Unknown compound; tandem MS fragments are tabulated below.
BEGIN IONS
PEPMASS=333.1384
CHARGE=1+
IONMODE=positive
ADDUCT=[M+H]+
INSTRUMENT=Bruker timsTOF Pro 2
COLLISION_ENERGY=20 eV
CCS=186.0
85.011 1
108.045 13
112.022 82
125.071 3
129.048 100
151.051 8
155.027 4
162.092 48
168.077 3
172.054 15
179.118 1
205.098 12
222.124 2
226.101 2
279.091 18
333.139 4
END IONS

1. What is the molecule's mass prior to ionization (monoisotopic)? 332.1307
2. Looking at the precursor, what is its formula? C16H21N4O2S+
3. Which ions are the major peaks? 279.091 C12H15N4O2S+; 172.054 C6H10N3OS+; 162.092 C10H12NO+; 129.048 C5H9N2S+; 112.022 C5H6NS+
4. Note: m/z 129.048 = C5H9N2S+
5. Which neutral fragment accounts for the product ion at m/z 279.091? C4H6
6. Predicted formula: C16H20N4O2S
7. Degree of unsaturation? 9
8. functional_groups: urea; pyridine; thiazole
9. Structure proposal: CC(NC(=O)NCc1ccc(OCC2CC2)nc1)c1cscn1
